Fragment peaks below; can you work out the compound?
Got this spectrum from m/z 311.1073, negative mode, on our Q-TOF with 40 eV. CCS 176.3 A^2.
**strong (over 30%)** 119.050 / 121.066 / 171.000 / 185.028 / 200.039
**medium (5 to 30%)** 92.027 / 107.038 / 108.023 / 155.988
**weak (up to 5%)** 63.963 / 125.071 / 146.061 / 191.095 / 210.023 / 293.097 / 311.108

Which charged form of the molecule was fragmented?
[M-H]-
Write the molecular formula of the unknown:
C14H20N2O4S
Name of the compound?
2-(4-ethoxybenzenesulfonamido)cyclopentane-1-carboxamide
Please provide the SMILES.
CCOc1ccc(S(=O)(=O)NC2CCCC2C(N)=O)cc1
